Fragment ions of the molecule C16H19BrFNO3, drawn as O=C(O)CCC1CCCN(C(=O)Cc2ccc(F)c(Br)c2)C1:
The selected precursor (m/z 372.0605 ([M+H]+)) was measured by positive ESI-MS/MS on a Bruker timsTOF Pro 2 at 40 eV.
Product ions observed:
strong (>30%): 140.108 [C8H14NO+] 96.082 [C6H10N+]
medium (5-30%): 186.956 [C7H5BrF+] 158.118 [C8H16NO2+]
CCS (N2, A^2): 173.4
